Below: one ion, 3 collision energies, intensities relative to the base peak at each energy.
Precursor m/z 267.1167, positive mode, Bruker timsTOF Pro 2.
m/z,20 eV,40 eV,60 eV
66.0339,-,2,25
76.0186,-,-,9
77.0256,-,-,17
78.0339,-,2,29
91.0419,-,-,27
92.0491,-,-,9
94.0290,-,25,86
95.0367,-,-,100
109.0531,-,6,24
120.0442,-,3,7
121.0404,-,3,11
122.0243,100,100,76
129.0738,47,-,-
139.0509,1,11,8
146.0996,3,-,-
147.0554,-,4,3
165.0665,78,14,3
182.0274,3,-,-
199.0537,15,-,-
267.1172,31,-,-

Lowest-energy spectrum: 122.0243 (C6H4NO2+) on top. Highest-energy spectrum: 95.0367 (C5H5NO+) on top.
Adduct: [M+H]+
Fragments: 199.0537 C8H11N2O2S+; 165.0665 C8H9N2O2+; 139.0509 C6H7N2O2+; 129.0738 C7H13S+; 122.0243 C6H4NO2+; 121.0404 C6H5N2O+; 95.0367 C5H5NO+; 94.0290 C5H4NO+
Formula: C13H18N2O2S
Smiles: O=C(NCCSC1CCCC1)c1ccc(O)nc1
